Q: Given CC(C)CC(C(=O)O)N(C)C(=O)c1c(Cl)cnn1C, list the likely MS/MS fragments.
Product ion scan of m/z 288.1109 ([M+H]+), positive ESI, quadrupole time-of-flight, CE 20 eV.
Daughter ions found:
peak_mz	I	label
100.1125	12	C6H14N+
117.0219	7	C4H6ClN2+
143.0009	55	C5H4ClN2O+
144.1021	2	C7H14NO2+
242.1057	30	C11H17ClN3O+
288.1114	100	C12H19ClN3O3+
